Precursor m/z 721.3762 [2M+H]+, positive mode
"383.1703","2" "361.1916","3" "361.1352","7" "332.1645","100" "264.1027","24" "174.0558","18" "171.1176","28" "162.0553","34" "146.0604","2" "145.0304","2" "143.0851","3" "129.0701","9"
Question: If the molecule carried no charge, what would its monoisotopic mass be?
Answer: 360.1838
Question: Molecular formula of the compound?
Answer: C23H24N2O2
Question: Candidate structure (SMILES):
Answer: O=C1NCC(C(=O)N2CC(c3ccccc3)C3CCCC32)c2ccccc21
Question: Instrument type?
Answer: Bruker timsTOF Pro 2
Question: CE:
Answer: 60 eV
Question: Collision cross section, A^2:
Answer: 267.9
